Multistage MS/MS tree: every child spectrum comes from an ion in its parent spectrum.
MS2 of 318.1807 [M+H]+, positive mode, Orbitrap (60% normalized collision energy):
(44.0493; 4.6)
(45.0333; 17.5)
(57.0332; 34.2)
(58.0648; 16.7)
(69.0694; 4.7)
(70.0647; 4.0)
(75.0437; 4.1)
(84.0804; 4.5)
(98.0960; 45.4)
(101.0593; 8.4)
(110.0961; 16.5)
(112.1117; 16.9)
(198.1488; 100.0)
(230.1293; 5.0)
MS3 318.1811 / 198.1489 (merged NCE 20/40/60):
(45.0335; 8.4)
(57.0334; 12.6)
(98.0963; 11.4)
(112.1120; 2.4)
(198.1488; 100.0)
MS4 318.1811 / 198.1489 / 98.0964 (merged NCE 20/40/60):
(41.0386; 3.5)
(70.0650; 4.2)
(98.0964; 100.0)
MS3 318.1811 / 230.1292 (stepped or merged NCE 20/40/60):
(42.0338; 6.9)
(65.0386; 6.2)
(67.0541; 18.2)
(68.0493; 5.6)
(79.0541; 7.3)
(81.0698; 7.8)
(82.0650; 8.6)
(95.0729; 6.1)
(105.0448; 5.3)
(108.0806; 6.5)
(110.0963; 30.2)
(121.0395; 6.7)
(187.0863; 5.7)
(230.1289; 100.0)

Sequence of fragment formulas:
C17H24N3O3+, minus C6H4N2O gives C11H20NO2+, minus C5H8O2 gives C6H12N+
C17H24N3O3+, minus C4H8O2 gives C13H16N3O+
{"formula": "C17H23N3O3", "smiles": "N#Cc1ccnc(OCC2CCN(CC3COCCO3)CC2)c1"}
